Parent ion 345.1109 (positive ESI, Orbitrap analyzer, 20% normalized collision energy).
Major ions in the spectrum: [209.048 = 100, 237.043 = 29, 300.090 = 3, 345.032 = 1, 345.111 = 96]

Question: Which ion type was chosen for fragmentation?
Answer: [M+H]+
Question: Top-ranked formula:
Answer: C17H17ClN4O2
Question: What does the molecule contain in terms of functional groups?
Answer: amide, urea, benzene ring, pyridine, aryl chloride
Question: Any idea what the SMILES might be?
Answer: O=C(CN1CCN(c2cccc(Cl)c2)C1=O)NCc1cccnc1
